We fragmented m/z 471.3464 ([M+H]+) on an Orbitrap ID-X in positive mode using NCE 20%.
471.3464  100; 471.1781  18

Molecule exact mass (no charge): 470.3396. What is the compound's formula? C30H46O4. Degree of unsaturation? 8.
